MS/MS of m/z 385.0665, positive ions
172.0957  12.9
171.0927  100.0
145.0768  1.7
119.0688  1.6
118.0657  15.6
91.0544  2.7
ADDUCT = [M+H]+
FORMULA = C18H17BrN4O
PRECURSOR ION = C18H18BrN4O+
SMILES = CC(NC(=O)Nc1ccc(Br)cc1)c1nc(-c2ccccc2)c[nH]1
INSTRUMENT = Bruker timsTOF Pro 2
COLLISION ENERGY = 40 eV
CCS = 190.4
